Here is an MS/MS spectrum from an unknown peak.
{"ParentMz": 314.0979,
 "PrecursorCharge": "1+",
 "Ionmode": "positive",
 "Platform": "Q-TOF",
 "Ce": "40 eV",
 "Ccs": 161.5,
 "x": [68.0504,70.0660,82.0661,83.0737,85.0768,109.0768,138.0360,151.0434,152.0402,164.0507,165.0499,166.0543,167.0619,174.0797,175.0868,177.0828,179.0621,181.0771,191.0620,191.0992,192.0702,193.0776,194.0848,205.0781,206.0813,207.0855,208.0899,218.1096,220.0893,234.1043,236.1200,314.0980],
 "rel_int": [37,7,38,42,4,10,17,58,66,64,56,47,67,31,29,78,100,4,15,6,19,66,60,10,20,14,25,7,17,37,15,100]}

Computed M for [M+H]+: 314.0979 - 1.0073 = 313.0906
formula_candidates=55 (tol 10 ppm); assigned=C13H16FN3O3S; error=+3.1 ppm; rdbe=7
Peak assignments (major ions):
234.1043 C12H13FN3O+, loss of CH4O2S
193.0776 C10H10FN2O+, loss of C3H7NO2S
179.0621 C9H8FN2O+, loss of C4H9NO2S
177.0828 C10H10FN2+, loss of C3H7NO3S
167.0619 C8H8FN2O+, loss of C5H9NO2S
164.0507 C9H7FNO+, loss of C4H10N2O2S
83.0737 C5H9N+, loss of C8H8FN2O3S
82.0661 C5H8N+, loss of C8H9FN2O3S
68.0504 C4H6N+, loss of C9H11FN2O3S
The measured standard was 4-fluoro-2-(4-methanesulfonyl-1,4-diazepan-1-yl)-1,3-benzoxazole (C13H16FN3O3S), SMILES CS(=O)(=O)N1CCCN(c2nc3c(F)cccc3o2)CC1.
